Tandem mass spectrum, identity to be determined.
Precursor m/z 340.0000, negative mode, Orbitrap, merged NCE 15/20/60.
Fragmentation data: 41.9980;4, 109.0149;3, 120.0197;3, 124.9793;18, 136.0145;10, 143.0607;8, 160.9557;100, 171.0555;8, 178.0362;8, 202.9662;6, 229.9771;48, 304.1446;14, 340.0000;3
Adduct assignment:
[M-H]-
What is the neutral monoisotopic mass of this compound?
341.0082
Best-matching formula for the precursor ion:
C12H8Cl2N5O3-
Formula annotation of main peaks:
178.0362 C6H4N5O2-, 160.9557 C6H3Cl2O-, 124.9793 C6H2ClO-
Any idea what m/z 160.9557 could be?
C6H3Cl2O-
Mass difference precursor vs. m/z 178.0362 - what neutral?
C6H4Cl2O
Suggest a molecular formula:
C12H9Cl2N5O3
DBE:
10
Which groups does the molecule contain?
benzene ring; aryl chloride
Translate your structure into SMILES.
CC(Oc1ccc(Cl)cc1Cl)c1nc(-c2nonc2N)no1
Name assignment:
4-{5-[1-(2,4-dichlorophenoxy)ethyl]-1,2,4-oxadiazol-3-yl}-1,2,5-oxadiazol-3-amine
